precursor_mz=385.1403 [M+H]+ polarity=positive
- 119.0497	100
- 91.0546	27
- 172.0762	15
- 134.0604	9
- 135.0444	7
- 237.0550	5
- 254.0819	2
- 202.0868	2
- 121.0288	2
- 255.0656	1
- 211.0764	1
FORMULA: C20H20N2O6
PRECURSOR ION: C20H21N2O6+
FRAGMENTS: 237.0550 C15H9O3+, 172.0762 C11H10NO+, 135.0444 C8H7O2+, 134.0604 C8H8NO+, 119.0497 C8H7O+, 91.0546 C7H7+
RDBE: 12
SMILES: C1COCC(C(=O)O)N1C(=O)c1cccc(COc2ccccc2C(N)=O)c1
INSTRUMENT: Bruker timsTOF Pro 2
COLLISION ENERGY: 40 eV
CCS: 183.2
